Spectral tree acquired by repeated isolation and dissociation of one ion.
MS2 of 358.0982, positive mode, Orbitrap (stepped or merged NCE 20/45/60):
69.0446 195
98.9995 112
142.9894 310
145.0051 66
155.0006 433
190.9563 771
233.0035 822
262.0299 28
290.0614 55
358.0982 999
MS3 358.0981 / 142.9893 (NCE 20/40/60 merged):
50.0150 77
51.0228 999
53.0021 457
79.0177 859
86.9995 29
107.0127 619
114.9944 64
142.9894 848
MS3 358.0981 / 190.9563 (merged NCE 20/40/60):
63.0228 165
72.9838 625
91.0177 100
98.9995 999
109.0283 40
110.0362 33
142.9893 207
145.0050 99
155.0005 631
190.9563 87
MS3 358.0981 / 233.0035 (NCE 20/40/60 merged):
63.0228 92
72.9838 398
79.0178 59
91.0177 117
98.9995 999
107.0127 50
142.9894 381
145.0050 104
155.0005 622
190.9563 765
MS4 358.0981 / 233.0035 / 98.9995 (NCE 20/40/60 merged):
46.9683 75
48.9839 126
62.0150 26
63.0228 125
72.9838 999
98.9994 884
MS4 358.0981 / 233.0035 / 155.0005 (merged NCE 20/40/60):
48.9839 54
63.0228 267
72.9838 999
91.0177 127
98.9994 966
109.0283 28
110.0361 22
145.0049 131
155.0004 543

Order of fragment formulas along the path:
C15H21ClN3O3S+, minus C9H17N3 gives C6H4ClO3S+
C15H21ClN3O3S+, minus C6H11N3 gives C9H10ClO3S+, minus C4H6O3S gives C5H4Cl+
ADDUCT: [M+H]+
FORMULA: C15H20ClN3O3S
SMILES: O=S(=O)(NCCCn1ccnc1)c1ccc(Cl)c(OCCC)c1
